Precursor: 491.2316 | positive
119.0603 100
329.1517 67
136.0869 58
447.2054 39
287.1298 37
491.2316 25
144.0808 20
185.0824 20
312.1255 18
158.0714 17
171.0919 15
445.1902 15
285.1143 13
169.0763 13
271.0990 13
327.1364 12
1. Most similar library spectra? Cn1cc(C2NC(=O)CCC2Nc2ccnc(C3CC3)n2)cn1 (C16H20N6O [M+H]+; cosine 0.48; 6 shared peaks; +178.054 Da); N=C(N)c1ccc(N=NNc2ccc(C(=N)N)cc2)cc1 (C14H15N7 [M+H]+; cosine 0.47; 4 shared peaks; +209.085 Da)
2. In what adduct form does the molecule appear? [M+H]+
3. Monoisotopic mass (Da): 490.2230
4. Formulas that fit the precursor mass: C28H26N8O (+2.8 ppm), C24H31FN4O6 (+3.2 ppm), C27H33F3N2OS (-4.6 ppm), C21H41ClF2N2O2S2 (-4.7 ppm), C26H36Cl2N4O (-4.7 ppm); 122 CHNOPSFCl formulas within 5 ppm
5. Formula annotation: C28H26N8O
6. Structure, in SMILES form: c1cnc(Nc2ccc(-n3cnc(-c4ccc(C)nc4)n3)cc2)nc1-c1cccc(N2CCOCC2)c1
7. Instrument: Orbitrap ID-X
8. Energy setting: 60% (normalized)
